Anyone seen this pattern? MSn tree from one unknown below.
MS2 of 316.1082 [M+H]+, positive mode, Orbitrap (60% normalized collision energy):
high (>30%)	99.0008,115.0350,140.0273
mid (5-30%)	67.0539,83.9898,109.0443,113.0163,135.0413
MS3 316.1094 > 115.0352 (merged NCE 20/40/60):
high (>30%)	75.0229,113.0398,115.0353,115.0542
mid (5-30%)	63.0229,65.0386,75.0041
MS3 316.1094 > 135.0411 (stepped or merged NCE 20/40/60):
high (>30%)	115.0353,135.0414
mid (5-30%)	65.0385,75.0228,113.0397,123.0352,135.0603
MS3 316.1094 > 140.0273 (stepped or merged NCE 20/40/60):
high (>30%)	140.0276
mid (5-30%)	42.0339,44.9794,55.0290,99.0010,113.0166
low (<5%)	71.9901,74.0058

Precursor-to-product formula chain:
C14H17F3N3S+ -(C8H12FN3S)-> C6H5F2+
C14H17F3N3S+ -(C8H11N3S)-> C6H6F3+
C14H17F3N3S+ -(C9H11F3)-> C5H6N3S+
- Empirical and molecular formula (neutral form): C14H16F3N3S
- Canonical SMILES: Cc1nsc(N2CCC(C(F)(F)F)C3(CCC3)C2)c1C#N
